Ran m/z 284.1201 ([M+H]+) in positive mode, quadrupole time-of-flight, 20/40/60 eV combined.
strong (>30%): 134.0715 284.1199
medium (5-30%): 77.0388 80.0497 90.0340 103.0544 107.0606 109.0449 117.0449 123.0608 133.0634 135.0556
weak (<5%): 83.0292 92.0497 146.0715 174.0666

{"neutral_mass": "283.1121", "precursor_ion": "C16H15FN3O+", "fragments": "134.0715 C7H8N3+, 117.0449 C7H5N2+, 109.0449 C7H6F+", "diagnostic_ions": "109.0449 = fluorobenzyl, 77.0388 = phenyl", "formula": "C16H14FN3O", "rdbe": "11", "groups": "amide; benzene ring; pyrazole; aryl fluoride", "smiles": "c1cccc(CCC(=O)Nc2cccc3cn[nH]c23)c1F"}
